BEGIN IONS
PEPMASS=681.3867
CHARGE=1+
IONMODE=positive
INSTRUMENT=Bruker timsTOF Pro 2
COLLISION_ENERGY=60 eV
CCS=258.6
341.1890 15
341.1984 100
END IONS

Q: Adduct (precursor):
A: [2M+H]+
Q: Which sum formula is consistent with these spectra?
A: C19H24N4O2
Q: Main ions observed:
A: 341.1984 C19H25N4O2+
